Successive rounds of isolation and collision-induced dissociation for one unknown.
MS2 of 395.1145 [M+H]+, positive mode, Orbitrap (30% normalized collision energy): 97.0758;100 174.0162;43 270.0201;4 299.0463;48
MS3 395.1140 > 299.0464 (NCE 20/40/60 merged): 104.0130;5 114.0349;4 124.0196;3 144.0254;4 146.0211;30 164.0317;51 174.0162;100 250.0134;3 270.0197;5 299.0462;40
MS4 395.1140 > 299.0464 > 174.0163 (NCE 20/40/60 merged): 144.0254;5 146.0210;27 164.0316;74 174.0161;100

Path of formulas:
C18H18F3N4OS+ -(C5H8N2)-> C13H10F3N2OS+ -(C6H7NS)-> C7H3F3NO+
- Give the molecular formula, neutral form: C18H17F3N4OS
- Please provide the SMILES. Cc1cc(C)n(C(CNC(=O)c2ccc(C(F)(F)F)nc2)c2ccsc2)n1
